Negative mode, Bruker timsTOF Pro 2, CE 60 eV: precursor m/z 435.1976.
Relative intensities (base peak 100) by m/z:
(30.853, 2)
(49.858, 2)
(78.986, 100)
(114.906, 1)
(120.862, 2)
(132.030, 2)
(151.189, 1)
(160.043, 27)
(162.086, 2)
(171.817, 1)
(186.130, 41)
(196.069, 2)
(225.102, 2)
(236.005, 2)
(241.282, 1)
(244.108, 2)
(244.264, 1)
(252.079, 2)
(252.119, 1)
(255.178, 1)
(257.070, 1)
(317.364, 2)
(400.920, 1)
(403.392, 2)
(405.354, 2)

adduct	[M+HCOO]-
formula	C21H30N2O3S
smiles	N1(C(=O)NC2CCC(S(C)(=O)=O)CC2)CC=C(c2ccc(CC)cc2)CC1
